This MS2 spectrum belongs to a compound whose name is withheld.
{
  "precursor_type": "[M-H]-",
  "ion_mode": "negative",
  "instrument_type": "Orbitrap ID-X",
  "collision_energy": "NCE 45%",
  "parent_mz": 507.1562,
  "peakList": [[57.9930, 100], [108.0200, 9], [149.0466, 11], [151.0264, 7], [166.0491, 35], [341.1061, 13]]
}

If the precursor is [M-H]-, then M = 507.1562 + 1.0073 = 508.1635 Da.
There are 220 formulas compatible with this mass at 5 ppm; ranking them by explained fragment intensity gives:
C15H28N10O6S2 0.0 ppm, 100%
C21H26FN6O6P -0.1 ppm, 100%
C20H22F2N8O6 +0.9 ppm, 100%
C23H24N8O4S -1.3 ppm, 100%
Candidates C23H24N8O4S and C15H28N10O6S2 explain the spectrum equally; C23H24N8O4S is correct (-1.3 ppm, RDBE 16).
Product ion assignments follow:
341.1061 C17H17N4O2S-, loss of C6H6N4O2
151.0264 C5H3N4O2-, loss of C18H20N4O2S
149.0466 C6H5N4O-, loss of C17H18N4O3S
108.0200 C4H2N3O-, loss of C19H21N5O3S
57.9930 CNO2-, loss of C22H23N7O2S
Fragment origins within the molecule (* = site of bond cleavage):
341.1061 *Cc1cc2nc(-c3ccc(OC)nc3)nc(N3CCOCC3)c2s1
151.0264 *N(*)c1ncc(C(=O)NO)cn1
149.0466 *NC(=O)c1cnc(N(*)C)nc1
57.9930 *C(=O)NO
The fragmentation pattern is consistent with COc1ccc(-c2nc(N3CCOCC3)c3sc(CN(C)c4ncc(C(=O)NO)cn4)cc3n2)cn1, formula C23H24N8O4S.
Based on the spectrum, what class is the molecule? Organoheterocyclic compounds > Diazines > Pyrimidines and pyrimidine derivatives
